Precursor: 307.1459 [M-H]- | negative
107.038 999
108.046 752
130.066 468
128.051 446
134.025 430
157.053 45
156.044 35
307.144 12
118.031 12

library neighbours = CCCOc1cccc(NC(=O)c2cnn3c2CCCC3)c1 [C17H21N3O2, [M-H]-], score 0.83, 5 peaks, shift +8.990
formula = C19H20N2O2
precursor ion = C19H19N2O2-
fragments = 130.066 C9H8N-; 108.046 C6H6NO-; 107.038 C6H5NO-
smiles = O=C(Cc1c[nH]c2ccccc12)Nc1ccccc1OCCC
instrument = Bruker timsTOF Pro 2
collision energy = 40 eV
ccs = 171.0
